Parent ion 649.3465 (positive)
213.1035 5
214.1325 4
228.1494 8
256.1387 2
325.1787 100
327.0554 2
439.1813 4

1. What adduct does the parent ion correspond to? [2M+H]+
2. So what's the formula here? C17H20N6O
3. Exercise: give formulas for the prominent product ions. 325.1787 C17H21N6O+; 228.1494 C14H18N3+; 214.1325 C13H16N3+; 213.1035 C13H13N2O+
4. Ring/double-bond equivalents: 11
5. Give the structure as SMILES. CC(C(=O)N1CCCN(c2ccccc2C#N)CC1)n1cncn1
6. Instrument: Bruker timsTOF Pro 2
7. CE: 20/40/60 eV combined
8. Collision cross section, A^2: 235.5
